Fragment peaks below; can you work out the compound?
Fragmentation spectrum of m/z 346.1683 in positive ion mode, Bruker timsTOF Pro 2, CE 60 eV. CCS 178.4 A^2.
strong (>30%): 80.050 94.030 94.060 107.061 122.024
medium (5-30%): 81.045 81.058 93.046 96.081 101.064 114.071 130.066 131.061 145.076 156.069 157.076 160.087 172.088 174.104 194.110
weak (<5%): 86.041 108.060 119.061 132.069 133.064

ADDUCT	[M+H]+
FORMULA	C17H20FN5O2
SMILES	CN(CC1CC(F)CN1Cc1ncccn1)C(=O)c1ccc(O)nc1
